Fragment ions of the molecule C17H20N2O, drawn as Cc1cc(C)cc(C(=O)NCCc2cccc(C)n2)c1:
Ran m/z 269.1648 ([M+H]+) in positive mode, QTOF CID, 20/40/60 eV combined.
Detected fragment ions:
             Peak m/z    Relative intensity                   ion
=================================================================
               77.039                    17                 C6H5+
               79.054                    15
               92.050                     8                C6H6N+
              103.054                    11                 C8H7+
              105.070                    48                 C8H9+
              120.081                   100               C8H10N+
              133.065                    50                C9H9O+
              269.165                    42            C17H21N2O+
Collision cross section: 168.2
